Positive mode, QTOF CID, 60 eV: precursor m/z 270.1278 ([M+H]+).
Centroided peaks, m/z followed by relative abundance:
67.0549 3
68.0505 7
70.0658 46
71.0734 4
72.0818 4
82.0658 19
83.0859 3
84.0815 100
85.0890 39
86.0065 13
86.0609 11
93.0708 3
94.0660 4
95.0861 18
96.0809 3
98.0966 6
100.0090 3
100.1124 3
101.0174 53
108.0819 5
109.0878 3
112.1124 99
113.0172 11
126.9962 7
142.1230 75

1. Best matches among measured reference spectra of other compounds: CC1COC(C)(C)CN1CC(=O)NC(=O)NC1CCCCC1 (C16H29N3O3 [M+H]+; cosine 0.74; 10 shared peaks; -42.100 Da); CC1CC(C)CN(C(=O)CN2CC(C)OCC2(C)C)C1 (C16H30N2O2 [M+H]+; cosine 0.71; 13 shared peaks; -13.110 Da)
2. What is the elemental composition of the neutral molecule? C12H19N3O2S
3. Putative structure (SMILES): CC1CN(CC(=O)Nc2nccs2)CC(C)(C)O1
4. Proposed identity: N-(1,3-thiazol-2-yl)-2-(2,2,6-trimethylmorpholin-4-yl)acetamide
